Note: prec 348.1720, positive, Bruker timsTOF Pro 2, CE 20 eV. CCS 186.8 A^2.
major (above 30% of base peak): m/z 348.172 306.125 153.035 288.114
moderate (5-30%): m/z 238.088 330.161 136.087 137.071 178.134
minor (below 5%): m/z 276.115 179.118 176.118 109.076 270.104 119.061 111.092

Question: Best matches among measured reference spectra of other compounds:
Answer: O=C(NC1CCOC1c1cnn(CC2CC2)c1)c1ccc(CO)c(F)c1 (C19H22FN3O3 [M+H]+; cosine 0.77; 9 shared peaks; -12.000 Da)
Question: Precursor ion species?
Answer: [M+H]+
Question: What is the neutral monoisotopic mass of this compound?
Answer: 347.1645
Question: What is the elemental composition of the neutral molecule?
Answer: C18H22FN3O3
Question: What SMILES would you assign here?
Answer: CC(C)n1nccc1C1OCCC1NC(=O)c1ccc(CO)c(F)c1
